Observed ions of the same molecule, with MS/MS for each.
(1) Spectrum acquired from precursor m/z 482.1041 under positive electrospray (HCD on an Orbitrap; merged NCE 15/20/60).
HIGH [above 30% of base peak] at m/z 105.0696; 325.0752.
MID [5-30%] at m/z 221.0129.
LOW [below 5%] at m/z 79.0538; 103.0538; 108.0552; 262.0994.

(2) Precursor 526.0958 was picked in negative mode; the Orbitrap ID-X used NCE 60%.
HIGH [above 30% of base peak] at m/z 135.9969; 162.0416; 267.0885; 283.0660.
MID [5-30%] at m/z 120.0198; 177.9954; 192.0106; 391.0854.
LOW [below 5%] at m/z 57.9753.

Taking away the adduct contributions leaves 481.0968 from 482.1041 as [M+H]+, 481.0976 from 526.0958 as [M+HCOO]-.
Top-ranked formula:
C23H20ClN5O3S
What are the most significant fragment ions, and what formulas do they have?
from the [M+HCOO]- precursor, 283.0660 C14H11N4OS-; 57.9753 CNS-
Tentative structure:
c1cc(OC)c(Cl)cc1NC(=O)CSc1nc2nccnc2c(=O)n1Cc1ccc(C)cc1
